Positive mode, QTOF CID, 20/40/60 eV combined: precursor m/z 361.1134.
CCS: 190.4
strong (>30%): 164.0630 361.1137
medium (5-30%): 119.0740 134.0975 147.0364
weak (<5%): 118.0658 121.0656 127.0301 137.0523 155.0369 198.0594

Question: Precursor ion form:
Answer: [M+H]+
Question: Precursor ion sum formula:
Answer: C17H18FN4O2S+
Question: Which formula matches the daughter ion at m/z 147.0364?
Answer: C8H4FN2+
Question: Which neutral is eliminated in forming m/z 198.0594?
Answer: C8H6FN3
Question: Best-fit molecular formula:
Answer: C17H17FN4O2S
Question: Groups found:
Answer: aniline nitrogen, sulfonamide, benzene ring, pyrimidine, aryl fluoride
Question: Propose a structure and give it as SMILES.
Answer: CNS(=O)(=O)c1ccc(C(C)Nc2ncnc3c(F)cccc23)cc1
Question: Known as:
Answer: 4-{1-[(8-fluoroquinazolin-4-yl)amino]ethyl}-N-methylbenzene-1-sulfonamide
